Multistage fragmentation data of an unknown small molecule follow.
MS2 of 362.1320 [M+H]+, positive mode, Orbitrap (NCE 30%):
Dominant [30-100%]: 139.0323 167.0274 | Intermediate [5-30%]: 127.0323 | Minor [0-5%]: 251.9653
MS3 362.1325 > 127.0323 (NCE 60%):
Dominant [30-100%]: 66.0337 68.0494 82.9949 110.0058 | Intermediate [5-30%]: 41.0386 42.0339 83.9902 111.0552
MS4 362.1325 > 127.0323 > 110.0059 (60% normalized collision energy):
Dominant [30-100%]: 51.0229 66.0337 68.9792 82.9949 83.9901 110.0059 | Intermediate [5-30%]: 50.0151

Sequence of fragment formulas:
C21H20N3OS+ -(C16H13NO)-> C5H7N2S+ -(H3N)-> C5H4NS+
Q: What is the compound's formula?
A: C21H19N3OS
Q: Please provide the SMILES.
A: Cc1ccnc(SCC(=O)N2c3ccccc3CCc3ccccc32)n1
